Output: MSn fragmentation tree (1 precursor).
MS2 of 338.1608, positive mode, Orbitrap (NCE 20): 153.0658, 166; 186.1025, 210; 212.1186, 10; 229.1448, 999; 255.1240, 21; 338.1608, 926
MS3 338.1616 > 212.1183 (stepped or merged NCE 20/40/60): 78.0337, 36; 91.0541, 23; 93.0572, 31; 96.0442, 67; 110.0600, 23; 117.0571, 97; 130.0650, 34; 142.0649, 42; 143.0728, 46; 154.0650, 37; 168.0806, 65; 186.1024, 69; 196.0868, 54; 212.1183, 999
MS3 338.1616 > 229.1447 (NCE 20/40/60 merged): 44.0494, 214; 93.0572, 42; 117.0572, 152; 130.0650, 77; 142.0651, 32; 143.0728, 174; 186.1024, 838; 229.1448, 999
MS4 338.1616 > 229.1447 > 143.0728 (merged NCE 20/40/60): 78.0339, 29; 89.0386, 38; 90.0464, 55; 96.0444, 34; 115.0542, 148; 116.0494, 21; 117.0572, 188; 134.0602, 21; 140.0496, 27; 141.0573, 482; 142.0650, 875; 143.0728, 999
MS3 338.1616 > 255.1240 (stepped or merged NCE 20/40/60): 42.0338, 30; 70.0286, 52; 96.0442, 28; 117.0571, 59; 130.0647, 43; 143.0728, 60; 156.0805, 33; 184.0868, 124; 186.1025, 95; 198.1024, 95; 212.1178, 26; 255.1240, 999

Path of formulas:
C18H20N5O2+ -(C5H6N2O2)-> C13H14N3+
C18H20N5O2+ -(C5H3NO2)-> C13H17N4+
C18H20N5O2+ -(C4H5NO)-> C14H15N4O+
adduct	[M+H]+
formula	C18H19N5O2
smiles	Cc1oncc1C(=O)NCCn1nc(-c2ccccn2)cc1C1CC1
